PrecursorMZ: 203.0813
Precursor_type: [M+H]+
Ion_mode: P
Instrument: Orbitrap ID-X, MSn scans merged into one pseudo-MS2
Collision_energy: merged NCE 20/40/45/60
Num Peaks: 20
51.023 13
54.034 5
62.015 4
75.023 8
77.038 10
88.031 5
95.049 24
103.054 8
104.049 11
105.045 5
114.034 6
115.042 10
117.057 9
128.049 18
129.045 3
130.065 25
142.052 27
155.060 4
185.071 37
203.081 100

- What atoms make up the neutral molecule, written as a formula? C11H10N2O2
- Structure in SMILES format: Cc1cn(-c2ccccc2)nc1C(=O)O
